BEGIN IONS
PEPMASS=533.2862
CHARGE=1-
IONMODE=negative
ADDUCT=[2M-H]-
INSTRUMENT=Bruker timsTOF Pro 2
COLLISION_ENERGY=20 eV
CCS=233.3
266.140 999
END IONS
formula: C14H21NO4
fragments: 266.140 C14H20NO4-
rdbe: 5
